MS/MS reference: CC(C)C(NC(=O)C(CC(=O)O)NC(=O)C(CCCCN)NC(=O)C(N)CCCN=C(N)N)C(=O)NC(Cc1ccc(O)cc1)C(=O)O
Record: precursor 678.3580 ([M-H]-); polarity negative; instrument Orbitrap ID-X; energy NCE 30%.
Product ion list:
|Ion m/z|I(rel)|Annotation|
|:---|:---|:---|
|119.0497|0.06|C8H7O-|
|152.0709|0.12||
|180.0658|0.05|C9H10NO3-|
|196.0606|0.10|C9H10NO4-|
|253.0819|0.02|C11H13N2O5-|
|258.1924|0.04|C11H24N5O2-|
|279.1335|0.03||
|282.2029|0.04||
|283.1878|0.04||
|300.2140|0.24|C12H26N7O2-|
|315.1335|0.09||
|333.1441|0.03||
|359.1231|1.00||
|377.1334|0.14||
|660.3441|0.04||
